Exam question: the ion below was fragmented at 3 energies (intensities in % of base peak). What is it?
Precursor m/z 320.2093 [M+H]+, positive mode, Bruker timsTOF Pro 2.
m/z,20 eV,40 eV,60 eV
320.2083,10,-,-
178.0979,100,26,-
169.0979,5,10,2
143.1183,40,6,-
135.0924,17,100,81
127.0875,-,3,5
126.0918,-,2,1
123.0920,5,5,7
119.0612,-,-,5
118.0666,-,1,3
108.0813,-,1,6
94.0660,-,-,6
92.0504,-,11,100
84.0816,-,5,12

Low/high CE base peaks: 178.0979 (C9H12N3O+) / 92.0504 (C6H6N+).
Which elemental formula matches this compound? C16H25N5O2. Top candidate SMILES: CC(=O)NC1CCCN(C(=O)NCc2cccnc2N(C)C)C1. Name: N-{[2-(dimethylamino)pyridin-3-yl]methyl}-3-acetamidopiperidine-1-carboxamide.
